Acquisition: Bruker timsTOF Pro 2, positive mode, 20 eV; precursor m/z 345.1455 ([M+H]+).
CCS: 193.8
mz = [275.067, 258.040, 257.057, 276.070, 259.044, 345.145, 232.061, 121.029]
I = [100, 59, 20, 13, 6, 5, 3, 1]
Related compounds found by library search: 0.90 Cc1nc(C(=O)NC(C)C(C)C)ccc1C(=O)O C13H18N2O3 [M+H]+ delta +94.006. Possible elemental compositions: C18H20N2O5 (+2.9 ppm), C16H22F2N2O2S (+3.5 ppm), C11H17FN8O4 (+7.4 ppm); 67 CHNOPSFCl formulas within 10 ppm. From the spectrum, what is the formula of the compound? C18H20N2O5. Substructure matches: carboxylic acid, amide, benzene ring, furan. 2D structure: CCC(C)(C)NC(=O)c1ccc(NC(=O)c2ccc(C(=O)O)o2)cc1.
